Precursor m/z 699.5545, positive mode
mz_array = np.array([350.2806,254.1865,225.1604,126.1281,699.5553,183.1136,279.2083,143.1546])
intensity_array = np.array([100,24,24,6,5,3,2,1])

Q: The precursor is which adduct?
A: [2M+H]+
Q: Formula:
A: C20H35N3O2
Q: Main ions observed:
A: 350.2806 C20H36N3O2+; 254.1865 C13H24N3O2+; 225.1604 C12H21N2O2+; 183.1136 C9H15N2O2+; 126.1281 C8H16N+
Q: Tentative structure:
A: CCC1CN(C)CCCN1C(=O)C1CC(=O)N(C2CCCCCC2)C1
Q: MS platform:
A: Bruker timsTOF Pro 2
Q: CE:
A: stepped 20/40/60 eV
Q: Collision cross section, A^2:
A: 271.2
